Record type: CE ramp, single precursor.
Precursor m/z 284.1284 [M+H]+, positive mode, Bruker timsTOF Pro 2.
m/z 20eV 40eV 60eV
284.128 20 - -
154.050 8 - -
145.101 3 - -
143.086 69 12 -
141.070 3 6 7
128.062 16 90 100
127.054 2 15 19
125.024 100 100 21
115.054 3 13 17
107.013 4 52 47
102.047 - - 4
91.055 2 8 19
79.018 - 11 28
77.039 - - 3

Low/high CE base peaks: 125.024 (C6H5O3+) / 128.062 (C10H8+).
1. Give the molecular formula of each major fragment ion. 143.086 C11H11+; 128.062 C10H8+; 127.054 C10H7+; 125.024 C6H5O3+; 115.054 C9H7+; 107.013 C6H3O2+; 91.055 C7H7+; 79.018 C5H3O+
2. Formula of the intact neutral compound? C17H17NO3
3. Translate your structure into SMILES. O=C(O)c1coc(CN2CC3CC2(c2ccccc2)C3)c1
4. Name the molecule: 5-({1-phenyl-2-azabicyclo[2.1.1]hexan-2-yl}methyl)furan-3-carboxylic acid
